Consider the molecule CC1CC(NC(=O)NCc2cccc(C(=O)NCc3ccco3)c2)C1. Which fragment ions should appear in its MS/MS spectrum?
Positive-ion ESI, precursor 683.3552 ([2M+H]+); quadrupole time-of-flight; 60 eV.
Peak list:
{69.071, 10} (C5H9+);{81.034, 100} (C5H5O+);{84.082, 5} (C5H10N+);{86.097, 16} (C5H12N+);{134.062, 6} (C8H8NO+);{160.040, 14} (C9H6NO2+);{163.088, 3} (C9H11N2O+);{177.068, 17};{245.128, 95} (C14H17N2O2+)
Ion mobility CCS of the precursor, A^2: 257.4
